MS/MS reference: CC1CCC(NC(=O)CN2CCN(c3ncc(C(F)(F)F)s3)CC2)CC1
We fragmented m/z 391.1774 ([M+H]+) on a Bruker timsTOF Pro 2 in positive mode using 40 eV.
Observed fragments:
DOMINANT (over 30%): [195.0202 [C6H6F3N2S+], 250.0626 [C9H11F3N3S+]]
INTERMEDIATE (5 to 30%): [82.0656 [C5H8N+], 221.0358 [C8H8F3N2S+]]
MINOR (up to 5%): [80.0502, 207.0203 [C7H6F3N2S+], 219.0202 [C8H6F3N2S+]]
